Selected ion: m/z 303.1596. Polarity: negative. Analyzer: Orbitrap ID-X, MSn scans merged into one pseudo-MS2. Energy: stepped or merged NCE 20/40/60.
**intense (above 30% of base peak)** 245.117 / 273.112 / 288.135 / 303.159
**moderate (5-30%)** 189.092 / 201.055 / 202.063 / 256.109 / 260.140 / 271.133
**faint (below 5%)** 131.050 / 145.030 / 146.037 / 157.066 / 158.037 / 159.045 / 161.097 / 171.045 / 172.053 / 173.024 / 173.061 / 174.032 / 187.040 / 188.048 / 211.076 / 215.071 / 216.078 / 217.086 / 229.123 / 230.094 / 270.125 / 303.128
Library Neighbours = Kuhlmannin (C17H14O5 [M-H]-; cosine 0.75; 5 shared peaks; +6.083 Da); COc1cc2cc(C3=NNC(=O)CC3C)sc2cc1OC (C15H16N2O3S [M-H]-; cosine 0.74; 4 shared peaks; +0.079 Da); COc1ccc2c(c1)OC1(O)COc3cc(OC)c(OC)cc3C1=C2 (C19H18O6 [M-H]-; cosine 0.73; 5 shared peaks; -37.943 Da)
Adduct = [M-H]-
Neutral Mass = 304.1675
Formula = C18H24O4
Fragments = 288.135 C17H20O4-, 273.112 C16H17O4-, 271.133 C17H19O3-, 260.140 C16H20O3-, 245.117 C15H17O3-
Neutral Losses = CH3 (a methyl radical) to 288.135, CH4O (methanol) to 271.133
Rdbe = 7
Class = Diterpenoids
Np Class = Terpenoids / Diterpenoids / Podocarpane diterpenoids
Groups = ketone, phenol, alcohol, methoxy, benzene ring
Smiles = COc1cc2c(cc1O)C1(C)CCC(O)C(C)(C)C1CC2=O
Name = 2,6-dihydroxy-7-methoxy-1,1,4a-trimethyl-3,4,10,10a-tetrahydro-2H-phenanthren-9-one
Reported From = Azadirachta indica
